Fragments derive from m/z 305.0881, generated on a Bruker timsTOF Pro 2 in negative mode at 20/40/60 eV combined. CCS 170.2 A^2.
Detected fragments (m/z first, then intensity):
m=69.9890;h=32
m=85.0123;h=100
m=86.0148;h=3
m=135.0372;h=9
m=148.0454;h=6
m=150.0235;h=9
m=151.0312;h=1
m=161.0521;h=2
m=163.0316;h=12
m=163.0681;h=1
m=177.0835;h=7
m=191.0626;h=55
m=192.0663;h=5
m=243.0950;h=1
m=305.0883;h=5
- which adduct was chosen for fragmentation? [M-H]-
- Exact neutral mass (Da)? 306.0951
- Elemental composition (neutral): C14H15FN4OS
- Major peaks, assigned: 191.0626 C10H8FN2O-; 177.0835 C10H10FN2-; 163.0316 C8H4FN2O-; 150.0235 C7H3FN2O-; 135.0372 C7H4FN2-
- Which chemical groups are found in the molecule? amide; aniline nitrogen; benzene ring; aryl fluoride
- Identify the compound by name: N-[2-(cyclopropylamino)-4-fluorophenyl]-4-ethyl-1,2,3-thiadiazole-5-carboxamide
- Structure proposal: CCc1nnsc1C(=O)Nc1ccc(F)cc1NC1CC1
